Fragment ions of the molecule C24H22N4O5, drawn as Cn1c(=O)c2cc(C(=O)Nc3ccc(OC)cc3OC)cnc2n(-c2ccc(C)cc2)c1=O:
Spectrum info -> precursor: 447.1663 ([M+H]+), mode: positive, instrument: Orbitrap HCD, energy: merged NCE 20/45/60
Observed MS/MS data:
154.0651[7] | 181.0762[8] | 199.0869[2] | 200.0707[29] | 209.0712[40] | 227.0817[6] | 237.0659[63] C14H9N2O2+ | 266.0927[7] C15H12N3O2+ | 267.1003[23] | 294.0874[79] C16H12N3O3+ |
299.0904[10] | 390.1439[3] | 415.1398[5] C23H19N4O4+ | 432.1421[3] C23H20N4O5+ | 447.1660[100] C24H23N4O5+
